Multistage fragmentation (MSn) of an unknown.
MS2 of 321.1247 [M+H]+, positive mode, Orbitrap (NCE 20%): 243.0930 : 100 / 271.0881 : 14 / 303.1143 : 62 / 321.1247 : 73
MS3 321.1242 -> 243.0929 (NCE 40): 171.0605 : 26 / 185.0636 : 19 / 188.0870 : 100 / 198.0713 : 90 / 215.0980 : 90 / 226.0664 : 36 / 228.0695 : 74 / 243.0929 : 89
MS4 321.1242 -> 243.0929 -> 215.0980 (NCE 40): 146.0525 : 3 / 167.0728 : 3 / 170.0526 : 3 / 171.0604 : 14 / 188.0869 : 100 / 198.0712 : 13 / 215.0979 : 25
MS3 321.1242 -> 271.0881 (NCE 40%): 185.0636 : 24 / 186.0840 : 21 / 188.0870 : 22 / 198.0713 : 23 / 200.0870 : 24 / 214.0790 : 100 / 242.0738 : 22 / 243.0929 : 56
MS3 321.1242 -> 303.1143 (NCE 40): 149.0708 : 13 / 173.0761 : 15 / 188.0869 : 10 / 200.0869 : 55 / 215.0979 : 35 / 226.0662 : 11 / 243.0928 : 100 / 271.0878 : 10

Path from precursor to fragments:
C16H18FN2O4+ -(C2H6O3)-> C14H12FN2O+ -(CO)-> C13H12FN2+
C16H18FN2O4+ -(CH6O2)-> C15H12FN2O2+
C16H18FN2O4+ -(H2O)-> C16H16FN2O3+
Q: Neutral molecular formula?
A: C16H17FN2O4
Q: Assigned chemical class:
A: Benzene and substituted derivatives / Halobenzenes
Q: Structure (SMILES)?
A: COC(=O)C1C(c2cccc(F)c2)c2c([nH][nH]c2=O)CC1(C)O
